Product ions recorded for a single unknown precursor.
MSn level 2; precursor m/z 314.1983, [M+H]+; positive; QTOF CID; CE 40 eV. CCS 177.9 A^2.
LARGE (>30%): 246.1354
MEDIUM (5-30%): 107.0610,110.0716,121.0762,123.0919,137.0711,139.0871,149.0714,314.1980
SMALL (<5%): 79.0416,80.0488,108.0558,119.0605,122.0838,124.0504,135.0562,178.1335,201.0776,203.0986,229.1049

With [M+H]+ as the ion type, we get M = 314.1983 - 1.0073 = 313.1910.
Mass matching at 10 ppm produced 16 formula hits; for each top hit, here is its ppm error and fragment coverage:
C14H24FN5O2 -1.2 ppm, 52%
C9H25ClFN9 +1.5 ppm, 55%
C17H23N5O +2.4 ppm, 93%
C15H28N3O2P -2.8 ppm, 55%
Fragment-based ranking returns C17H23N5O; error = +2.4 ppm, RDBE = 9.
Here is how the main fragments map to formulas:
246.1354 C12H16N5O+, loss of C5H8
149.0714 C8H9N2O+, loss of C9H15N3
137.0711 C7H9N2O+, loss of C10H15N3
124.0504 C5H6N3O+, loss of C12H18N2
123.0919 C7H11N2+, loss of C10H13N3O
122.0838 C7H10N2+, loss of C10H14N3O
121.0762 C7H9N2+, loss of C10H15N3O
110.0716 C5H8N3+, loss of C12H16N2O
107.0610 C6H7N2+, loss of C11H17N3O
These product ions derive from Cc1c(NC(=O)c2cnccc2N(C)C)cnn1C1CCCC1, molecular formula C17H23N5O.
